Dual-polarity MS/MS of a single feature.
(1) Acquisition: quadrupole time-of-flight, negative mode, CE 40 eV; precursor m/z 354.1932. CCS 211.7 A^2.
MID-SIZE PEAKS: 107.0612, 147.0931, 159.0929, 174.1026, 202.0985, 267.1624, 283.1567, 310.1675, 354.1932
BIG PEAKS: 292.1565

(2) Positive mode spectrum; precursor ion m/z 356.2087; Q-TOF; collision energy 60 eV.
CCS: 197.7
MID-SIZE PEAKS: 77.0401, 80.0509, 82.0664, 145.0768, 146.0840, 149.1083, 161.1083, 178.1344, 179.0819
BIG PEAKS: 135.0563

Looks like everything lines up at 355.2005 from 354.1932 as [M-H]-; 355.2014 from 356.2087 as [M+H]+ neutral.
1. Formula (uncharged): C19H25N5O2
2. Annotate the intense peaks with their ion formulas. from the [M+H]+ precursor, 179.0819 C9H11N2O2+, 149.1083 C9H13N2+, 146.0840 C9H10N2+, 145.0768 C9H9N2+, 135.0563 C7H7N2O+
3. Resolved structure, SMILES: CC1Cc2c(C(=O)N3CCc4nc(C(C)C)ncc4C3)n[nH]c2C(C)O1
